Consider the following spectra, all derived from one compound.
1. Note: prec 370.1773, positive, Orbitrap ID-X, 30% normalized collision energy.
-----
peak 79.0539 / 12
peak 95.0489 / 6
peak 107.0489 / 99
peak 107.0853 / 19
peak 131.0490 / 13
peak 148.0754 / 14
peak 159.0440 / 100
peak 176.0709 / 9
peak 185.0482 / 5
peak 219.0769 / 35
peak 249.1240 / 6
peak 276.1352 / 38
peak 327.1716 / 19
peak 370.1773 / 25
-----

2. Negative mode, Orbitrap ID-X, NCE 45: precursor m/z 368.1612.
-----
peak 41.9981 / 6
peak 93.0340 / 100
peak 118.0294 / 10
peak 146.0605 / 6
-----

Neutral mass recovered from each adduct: 369.1700 from 370.1773 as [M+H]+; 369.1685 from 368.1612 as [M-H]-.
Formula	C20H23N3O4
Fragments	from the [M+H]+ precursor, 276.1352 C14H18N3O3+; 219.0769 C11H11N2O3+; 159.0440 C10H7O2+; 107.0853 C8H11+; 107.0489 C7H7O+
Smiles	C1CC(C#N)(CCCN2C(=O)NC3(CCOc4ccccc43)C2=O)CCO1
